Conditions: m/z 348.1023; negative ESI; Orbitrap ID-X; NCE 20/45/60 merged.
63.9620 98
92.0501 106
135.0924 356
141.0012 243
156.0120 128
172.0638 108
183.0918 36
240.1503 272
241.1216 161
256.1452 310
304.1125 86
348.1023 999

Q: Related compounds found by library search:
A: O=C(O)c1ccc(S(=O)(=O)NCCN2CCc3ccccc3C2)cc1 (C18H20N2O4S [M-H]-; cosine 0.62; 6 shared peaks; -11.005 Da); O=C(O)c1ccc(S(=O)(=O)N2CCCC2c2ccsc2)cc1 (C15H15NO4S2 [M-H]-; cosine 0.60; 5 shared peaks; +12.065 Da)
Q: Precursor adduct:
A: [M-H]-
Q: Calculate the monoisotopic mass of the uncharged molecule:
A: 349.1096
Q: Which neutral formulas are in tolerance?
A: C16H19N3O4S (-0.1 ppm), C13H20FN3O5S (-3.4 ppm), C8H19Cl2F2N9 (-3.7 ppm), C17H20FN3S2 (+3.7 ppm); 47 CHNOPSFCl formulas within 5 ppm
Q: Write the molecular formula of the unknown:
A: C16H19N3O4S
Q: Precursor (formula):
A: C16H18N3O4S-
Q: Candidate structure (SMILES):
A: Cc1[nH]c(C2CCN(S(=O)(=O)c3ccccc3)CC2)nc1C(=O)O
